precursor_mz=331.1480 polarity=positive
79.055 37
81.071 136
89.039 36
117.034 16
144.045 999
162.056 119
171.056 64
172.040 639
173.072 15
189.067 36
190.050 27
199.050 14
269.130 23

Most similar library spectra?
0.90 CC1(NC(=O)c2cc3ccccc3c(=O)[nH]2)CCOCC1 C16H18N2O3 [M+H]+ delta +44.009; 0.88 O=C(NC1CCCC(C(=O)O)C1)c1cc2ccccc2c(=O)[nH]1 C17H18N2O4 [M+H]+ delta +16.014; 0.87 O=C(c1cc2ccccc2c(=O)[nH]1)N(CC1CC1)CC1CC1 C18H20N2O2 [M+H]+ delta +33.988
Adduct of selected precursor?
[M+H]+
How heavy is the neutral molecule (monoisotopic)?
330.1402
Candidate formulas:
C18H22N2O2S (+1.6 ppm), C12H24F2N2O4S (-5.3 ppm), C13H22F4N2OS (+5.5 ppm), C10H21ClF2N6O2 (+7.5 ppm), C11H22F3N4O2P (-7.6 ppm); 57 CHNOPSFCl formulas within 10 ppm
Empirical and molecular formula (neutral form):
C18H22N2O2S
Deduce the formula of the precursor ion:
C18H23N2O2S+
Peak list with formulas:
172.040 C10H6NO2+; 171.056 C10H7N2O+; 144.045 C9H6NO+; 81.071 C6H9+; 79.055 C6H7+
Neutral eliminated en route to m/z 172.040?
C8H17NS
What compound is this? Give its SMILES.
CCSC1CCCC(NC(=O)c2cc3ccccc3c(=O)[nH]2)C1
Instrument:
Bruker timsTOF Pro 2
Collision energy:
40 eV
Collision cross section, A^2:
185.4
